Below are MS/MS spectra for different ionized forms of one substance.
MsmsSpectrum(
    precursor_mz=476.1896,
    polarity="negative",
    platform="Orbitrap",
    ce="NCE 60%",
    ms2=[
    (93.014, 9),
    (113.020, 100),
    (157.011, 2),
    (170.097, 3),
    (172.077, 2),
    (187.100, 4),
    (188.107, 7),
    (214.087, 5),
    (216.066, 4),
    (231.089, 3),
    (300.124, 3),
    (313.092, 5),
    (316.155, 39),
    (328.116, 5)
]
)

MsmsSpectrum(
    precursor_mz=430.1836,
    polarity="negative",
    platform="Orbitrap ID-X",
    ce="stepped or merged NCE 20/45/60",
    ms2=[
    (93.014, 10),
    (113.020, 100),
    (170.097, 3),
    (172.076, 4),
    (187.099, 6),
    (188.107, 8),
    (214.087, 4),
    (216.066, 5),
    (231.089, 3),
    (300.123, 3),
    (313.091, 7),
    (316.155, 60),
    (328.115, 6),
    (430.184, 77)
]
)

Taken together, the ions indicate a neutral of 431.1914 from 476.1896 as [M+HCOO]-, 431.1909 from 430.1836 as [M-H]-.
formula: C24H27F2NO4
fragments: from the [M+HCOO]- precursor, 316.155 C18H22NO4-; 313.092 C18H13F2NO2-; 188.107 C12H14NO-; 113.020 C6H3F2-; 93.014 C6H2F-
smiles: CC1=C(C(=O)OCC2CCCO2)C(c2ccc(F)c(F)c2)C2=C(CC(C)(C)CC2=O)N1
